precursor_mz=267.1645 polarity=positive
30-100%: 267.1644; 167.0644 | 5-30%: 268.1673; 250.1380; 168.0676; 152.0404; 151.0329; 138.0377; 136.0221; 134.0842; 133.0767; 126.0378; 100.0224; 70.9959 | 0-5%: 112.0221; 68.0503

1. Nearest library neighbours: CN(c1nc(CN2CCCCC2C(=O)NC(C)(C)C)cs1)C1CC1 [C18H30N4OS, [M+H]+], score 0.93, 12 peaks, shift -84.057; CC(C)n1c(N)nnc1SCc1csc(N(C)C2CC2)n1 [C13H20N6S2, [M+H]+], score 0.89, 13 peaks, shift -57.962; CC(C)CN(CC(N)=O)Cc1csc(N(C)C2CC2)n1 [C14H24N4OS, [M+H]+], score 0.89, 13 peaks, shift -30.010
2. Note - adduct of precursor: [M+H]+
3. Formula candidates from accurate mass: C14H28Cl2 (+1.6 ppm), C13H22N4S (+2.7 ppm), C10H20F2N4O2 (+6.7 ppm), C12H26O4S (+7.7 ppm), C15H20F2N2 (-8.4 ppm); 11 CHNOPSFCl formulas within 10 ppm
4. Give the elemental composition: C13H22N4S
5. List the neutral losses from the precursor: H3N (ammonia) to 250.1380
6. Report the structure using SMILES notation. c1sc(N(C)C2CC2)nc1CN1CCC(N)CC1
7. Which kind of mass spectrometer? Bruker timsTOF Pro 2
8. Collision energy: stepped 20/40/60 eV
9. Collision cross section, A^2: 163.2
